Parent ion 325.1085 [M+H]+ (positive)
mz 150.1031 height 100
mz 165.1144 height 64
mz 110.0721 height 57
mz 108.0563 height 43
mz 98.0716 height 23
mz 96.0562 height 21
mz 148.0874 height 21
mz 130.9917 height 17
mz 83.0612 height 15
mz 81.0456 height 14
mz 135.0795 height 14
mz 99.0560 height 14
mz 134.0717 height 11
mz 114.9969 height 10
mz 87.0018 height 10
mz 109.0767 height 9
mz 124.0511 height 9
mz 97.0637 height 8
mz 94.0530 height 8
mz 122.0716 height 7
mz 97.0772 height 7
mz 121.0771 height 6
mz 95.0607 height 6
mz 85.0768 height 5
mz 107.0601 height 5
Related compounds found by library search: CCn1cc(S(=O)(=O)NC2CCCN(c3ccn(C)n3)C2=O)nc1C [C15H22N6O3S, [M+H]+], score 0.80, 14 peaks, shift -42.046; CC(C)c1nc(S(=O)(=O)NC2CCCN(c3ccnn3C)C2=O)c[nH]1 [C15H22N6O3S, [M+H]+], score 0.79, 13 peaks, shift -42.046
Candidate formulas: C20H20S2 (+1.8 ppm), C12H16N6O3S (+2.4 ppm), C10H18FN4O5P (+4.1 ppm), C14H16F4O4 (+8.5 ppm); 70 CHNOPSFCl formulas within 10 ppm
Assigned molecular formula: C12H16N6O3S
Any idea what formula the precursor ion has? C12H17N6O3S+
Compound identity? N-[1-(1-methyl-1H-pyrazol-5-yl)-2-oxopiperidin-3-yl]-1H-imidazole-4-sulfonamide
Proposed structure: S(=O)(=O)(NC1CCCN(c2ccnn2C)C1=O)c1c[nH]cn1
Instrument: Bruker timsTOF Pro 2
CE: 60 eV
Collision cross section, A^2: 174.1
